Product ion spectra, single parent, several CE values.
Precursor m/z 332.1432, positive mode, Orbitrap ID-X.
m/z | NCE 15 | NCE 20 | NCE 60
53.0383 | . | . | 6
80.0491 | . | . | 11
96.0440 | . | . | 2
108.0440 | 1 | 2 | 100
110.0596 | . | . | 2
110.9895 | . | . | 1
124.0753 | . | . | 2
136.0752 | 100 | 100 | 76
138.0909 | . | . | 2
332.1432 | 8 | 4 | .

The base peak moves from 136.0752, C8H10NO+, at the lowest energy to 108.0440, C6H6NO+, at the highest.
adduct	[M+H]+
fragments	136.0752 C8H10NO+; 108.0440 C6H6NO+; 80.0491 C5H6N+
formula	C17H21N3O2S
smiles	CCn1cc(CN2CCN(C(=O)c3cccs3)CC2)ccc1=O
name	1-ETHYL-5-{[4-(THIOPHENE-2-CARBONYL)PIPERAZIN-1-YL]METHYL}-1,2-DIHYDROPYRIDIN-2-ONE
